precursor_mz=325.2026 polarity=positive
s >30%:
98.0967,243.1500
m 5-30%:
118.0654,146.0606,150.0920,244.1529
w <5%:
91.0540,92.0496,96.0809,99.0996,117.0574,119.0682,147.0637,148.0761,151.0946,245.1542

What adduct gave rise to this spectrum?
[M+H]+
Neutral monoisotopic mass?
324.1950
Candidate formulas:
C19H24N4O (+1.0 ppm), C16H33FOS2 (-1.1 ppm), C16H25FN4O2 (-2.6 ppm), C16H34ClO2P (-9.8 ppm); 25 CHNOPSFCl formulas within 10 ppm
Give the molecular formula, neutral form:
C19H24N4O
Give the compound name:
3-(2-{2-[(4-methyl-1H-pyrazol-1-yl)methyl]piperidine-1-carbonyl}cyclopropyl)pyridine
Give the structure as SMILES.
O=C(C1CC1c1cccnc1)N1CCCCC1Cn1cc(C)cn1
Instrument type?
Bruker timsTOF Pro 2
Energy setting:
40 eV
CCS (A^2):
184.1
